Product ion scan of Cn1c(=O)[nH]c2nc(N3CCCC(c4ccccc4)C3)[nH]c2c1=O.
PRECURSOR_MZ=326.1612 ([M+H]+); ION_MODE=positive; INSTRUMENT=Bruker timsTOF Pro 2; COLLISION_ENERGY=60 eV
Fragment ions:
MZ | rel. int.
187.124 | 999
91.055 | 830
137.046 | 279
117.070 | 252
170.097 | 183
115.055 | 174
160.113 | 112
128.062 | 110
143.086 | 98
163.026 | 82
153.071 | 77
145.102 | 71
129.070 | 68
145.077 | 67
144.082 | 67
106.066 | 63
Ion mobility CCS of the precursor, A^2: 177.3
